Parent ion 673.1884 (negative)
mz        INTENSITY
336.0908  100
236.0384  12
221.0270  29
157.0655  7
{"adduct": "[2M-H]-", "formula": "C16H19NO5S", "smiles": "COc1ccc(S(=O)(=O)NC(C(=O)O)C(C)C)c2ccccc12", "instrument": "Bruker timsTOF Pro 2", "collision_energy": "20/40/60 eV combined", "ccs": "237.8"}
